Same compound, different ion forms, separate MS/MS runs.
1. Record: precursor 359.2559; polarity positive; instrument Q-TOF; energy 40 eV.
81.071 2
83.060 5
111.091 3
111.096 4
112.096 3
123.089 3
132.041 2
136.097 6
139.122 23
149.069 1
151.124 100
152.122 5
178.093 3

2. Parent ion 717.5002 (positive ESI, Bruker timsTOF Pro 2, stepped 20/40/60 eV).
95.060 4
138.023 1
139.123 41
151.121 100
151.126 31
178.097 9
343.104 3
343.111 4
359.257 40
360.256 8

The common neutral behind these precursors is 358.2486 from 359.2559 as [M+H]+; 358.2465 from 717.5002 as [2M+H]+.
Proposed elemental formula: C19H30N6O. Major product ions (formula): from the [2M+H]+ precursor, 359.257 C19H31N6O+, 178.097 C9H12N3O+, 151.121 C9H15N2+, 139.123 C8H15N2+, 95.060 C5H7N2+. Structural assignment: CCc1nn(C)c(CC)c1CNCC1CC(=O)N(C)C1c1cnn(C)c1.
